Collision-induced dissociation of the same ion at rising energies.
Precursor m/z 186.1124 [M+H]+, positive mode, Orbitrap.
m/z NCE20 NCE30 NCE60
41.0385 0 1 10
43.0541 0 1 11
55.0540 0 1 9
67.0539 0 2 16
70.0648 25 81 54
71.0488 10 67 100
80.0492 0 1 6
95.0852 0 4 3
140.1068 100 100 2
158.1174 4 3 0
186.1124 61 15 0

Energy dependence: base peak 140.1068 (C8H14NO+) at low CE -> 71.0488 (C4H7O+) at high CE.
Q: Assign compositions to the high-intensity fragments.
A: 140.1068 C8H14NO+; 71.0488 C4H7O+; 70.0648 C4H8N+; 67.0539 C5H7+; 43.0541 C3H7+
Q: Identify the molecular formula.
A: C9H15NO3
Q: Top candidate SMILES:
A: N1CCC(C2CCCO2)C1C(=O)O
